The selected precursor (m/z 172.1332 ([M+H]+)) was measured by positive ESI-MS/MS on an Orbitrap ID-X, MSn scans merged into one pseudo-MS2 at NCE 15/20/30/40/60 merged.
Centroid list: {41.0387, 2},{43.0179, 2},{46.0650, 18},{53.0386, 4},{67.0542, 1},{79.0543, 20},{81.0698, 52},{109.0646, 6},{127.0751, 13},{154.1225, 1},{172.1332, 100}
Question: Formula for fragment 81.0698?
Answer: C6H9+
Question: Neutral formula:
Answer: C9H17NO2
Question: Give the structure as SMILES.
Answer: CN(C)C1CCCC(C(=O)O)C1
